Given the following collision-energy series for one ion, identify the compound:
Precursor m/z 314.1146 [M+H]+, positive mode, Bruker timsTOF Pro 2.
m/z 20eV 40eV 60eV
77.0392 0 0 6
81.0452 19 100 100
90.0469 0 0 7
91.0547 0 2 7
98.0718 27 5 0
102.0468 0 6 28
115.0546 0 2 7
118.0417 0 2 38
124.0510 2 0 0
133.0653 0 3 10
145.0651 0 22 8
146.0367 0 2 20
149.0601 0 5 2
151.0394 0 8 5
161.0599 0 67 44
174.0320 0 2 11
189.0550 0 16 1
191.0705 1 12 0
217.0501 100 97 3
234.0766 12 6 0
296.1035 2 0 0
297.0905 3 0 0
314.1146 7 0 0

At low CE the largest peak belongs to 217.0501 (C12H9O4+); by high CE, 81.0452 (C4H5N2+) is largest.
FRAGMENTS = 234.0766 C12H12NO4+, 217.0501 C12H9O4+, 191.0705 C11H11O3+, 189.0550 C11H9O3+, 161.0599 C10H9O2+, 145.0651 C10H9O+, 118.0417 C6H4N3+, 102.0468 C8H6+
FORMULA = C16H15N3O4
NAME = 2-(7-methoxy-2-oxo-2H-chromen-4-yl)-N-[(1H-pyrazol-3-yl)methyl]acetamide
SMILES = COc1ccc2c(CC(=O)NCc3cc[nH]n3)cc(=O)oc2c1
